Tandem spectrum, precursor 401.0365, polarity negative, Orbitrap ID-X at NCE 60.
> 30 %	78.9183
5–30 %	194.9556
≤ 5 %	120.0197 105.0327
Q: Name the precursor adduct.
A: [M-H]-
Q: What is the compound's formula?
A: C16H15BrN6O2
Q: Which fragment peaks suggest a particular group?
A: 78.9183 = bromide
Q: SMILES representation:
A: c1(Nc2cc(Oc3ccccc3Br)ncn2)cnn(CC(=O)NC)c1
Q: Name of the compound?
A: 2-(4-{[6-(2-bromophenoxy)pyrimidin-4-yl]amino}-1H-pyrazol-1-yl)-N-methylacetamide
